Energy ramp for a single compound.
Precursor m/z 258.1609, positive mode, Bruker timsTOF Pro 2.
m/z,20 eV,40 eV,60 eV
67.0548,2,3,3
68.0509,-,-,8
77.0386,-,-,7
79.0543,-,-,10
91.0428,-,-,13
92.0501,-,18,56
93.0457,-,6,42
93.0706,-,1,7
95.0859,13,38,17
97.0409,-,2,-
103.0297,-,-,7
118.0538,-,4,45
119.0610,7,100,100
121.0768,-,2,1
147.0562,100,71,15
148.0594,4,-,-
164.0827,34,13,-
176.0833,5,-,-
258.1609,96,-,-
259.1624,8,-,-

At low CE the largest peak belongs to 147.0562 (C8H7N2O+); by high CE, 119.0610 (C7H7N2+) is largest.
Adduct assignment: [M+H-CH3OH]+
Label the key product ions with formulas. 164.0827 C8H10N3O+; 147.0562 C8H7N2O+; 119.0610 C7H7N2+; 118.0538 C7H6N2+; 95.0859 C7H11+; 93.0457 C5H5N2+; 91.0428 C6H5N+
Formula: C16H23N3O2
Give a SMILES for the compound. COC1(CNC(=O)c2cnc(C3CC3)nc2)CCCCC1
